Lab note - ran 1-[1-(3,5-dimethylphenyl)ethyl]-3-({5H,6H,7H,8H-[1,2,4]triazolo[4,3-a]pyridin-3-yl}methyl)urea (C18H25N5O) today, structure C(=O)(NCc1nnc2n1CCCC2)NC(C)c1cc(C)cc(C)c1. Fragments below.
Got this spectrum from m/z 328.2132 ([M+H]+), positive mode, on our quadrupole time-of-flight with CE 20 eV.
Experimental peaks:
153.1142  100 (C7H13N4+)
328.2132  70 (C18H26N5O+)
179.0935  45 (C8H11N4O+)
196.1198  38 (C8H14N5O+)
136.0877  13 (C7H10N3+)
133.1020  8 (C10H13+)
Ion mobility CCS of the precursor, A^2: 182.0
